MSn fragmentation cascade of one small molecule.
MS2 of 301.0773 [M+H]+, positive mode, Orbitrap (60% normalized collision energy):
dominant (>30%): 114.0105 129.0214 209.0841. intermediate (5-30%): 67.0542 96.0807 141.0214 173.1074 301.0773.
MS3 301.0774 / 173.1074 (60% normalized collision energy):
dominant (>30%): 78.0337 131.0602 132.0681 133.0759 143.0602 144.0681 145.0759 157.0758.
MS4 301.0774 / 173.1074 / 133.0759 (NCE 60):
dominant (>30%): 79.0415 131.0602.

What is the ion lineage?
C13H18ClN2O2S+, minus C2H5ClO2S gives C11H13N2+, minus C3H4 gives C8H9N2+
1. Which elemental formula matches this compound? C13H17ClN2O2S
2. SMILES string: c1(Cl)cnccc1N1CCCC2(CCS(=O)(=O)C2)C1
3. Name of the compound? 7-(3-chloropyridin-4-yl)-2lambda6-thia-7-azaspiro[4.5]decane-2,2-dione
